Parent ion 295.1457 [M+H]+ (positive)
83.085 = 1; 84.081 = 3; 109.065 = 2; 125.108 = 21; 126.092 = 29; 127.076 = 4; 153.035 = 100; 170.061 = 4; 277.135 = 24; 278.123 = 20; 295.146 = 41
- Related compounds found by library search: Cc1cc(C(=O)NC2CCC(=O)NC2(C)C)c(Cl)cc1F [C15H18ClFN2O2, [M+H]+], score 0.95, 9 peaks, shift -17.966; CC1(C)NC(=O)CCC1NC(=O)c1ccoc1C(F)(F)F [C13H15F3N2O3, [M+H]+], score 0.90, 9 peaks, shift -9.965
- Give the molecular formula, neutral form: C15H19FN2O3
- Can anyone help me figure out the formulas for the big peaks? 277.135 C15H18FN2O2+; 153.035 C8H6FO2+; 126.092 C7H12NO+
- Characteristic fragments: 84.081 = tetrahydropyridinium (piperidine type)
- Structure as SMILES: CC1(C)NC(=O)CCC1NC(=O)c1ccc(CO)c(F)c1
- Instrument: Bruker timsTOF Pro 2
- Which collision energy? 20 eV
- Collision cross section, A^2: 173.0
